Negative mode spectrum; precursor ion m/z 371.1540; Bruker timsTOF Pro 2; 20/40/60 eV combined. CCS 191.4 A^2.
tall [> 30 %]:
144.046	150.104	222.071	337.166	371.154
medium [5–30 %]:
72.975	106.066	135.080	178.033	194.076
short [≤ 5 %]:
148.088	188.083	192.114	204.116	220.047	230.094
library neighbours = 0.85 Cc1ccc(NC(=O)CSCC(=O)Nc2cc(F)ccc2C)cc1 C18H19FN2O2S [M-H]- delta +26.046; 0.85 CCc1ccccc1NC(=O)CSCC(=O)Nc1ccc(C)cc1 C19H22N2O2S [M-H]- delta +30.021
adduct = [M-H]-
candidate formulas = C19H24N4O2S (-1.9 ppm), C12H29N4O5PS (+4.4 ppm), C16H27F3O4S (+8.2 ppm); 83 CHNOPSFCl formulas within 10 ppm
formula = C19H24N4O2S
precursor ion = C19H23N4O2S-
smiles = n1c2c(c(NC(=O)CSCC(=O)Nc3cccc(C)c3)n1C)CCCC2
